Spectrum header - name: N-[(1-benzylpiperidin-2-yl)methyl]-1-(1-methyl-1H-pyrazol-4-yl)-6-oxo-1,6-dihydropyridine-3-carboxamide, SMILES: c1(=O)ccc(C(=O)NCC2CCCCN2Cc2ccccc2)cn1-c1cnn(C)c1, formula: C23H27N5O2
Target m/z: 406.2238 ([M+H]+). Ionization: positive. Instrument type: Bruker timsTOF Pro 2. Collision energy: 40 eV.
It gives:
91.0543  100 "C7H7+", 202.0618  71 "C10H8N3O2+", 188.1441  15 "C13H18N+", 266.1294  14 "C16H16N3O+", 292.1082  12, 406.2231  8 "C23H28N5O2+", 174.0667  5 "C9H8N3O+", 141.1023  4 "C7H13N2O+", 299.1506  4 "C16H19N4O2+", 96.0809  3 "C6H10N+", 174.1278  3 "C12H16N+", 98.0965  3 "C6H12N+"
CCS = 204.2
